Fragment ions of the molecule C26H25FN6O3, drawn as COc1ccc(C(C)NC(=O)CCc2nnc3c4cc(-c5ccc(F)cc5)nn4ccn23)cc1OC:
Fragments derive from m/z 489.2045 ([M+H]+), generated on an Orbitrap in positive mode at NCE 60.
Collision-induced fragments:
79.0542 3 C6H7+
103.0542 3 C8H7+
105.0698 11 C8H9+
133.0648 10 C9H9O+
134.0726 7
135.0441 3 C8H7O2+
135.0804 5 C9H11O+
150.0676 32
165.0911 100 C10H13O2+
266.0841 9 C14H9FN5+
308.0948 4 C16H11FN5O+
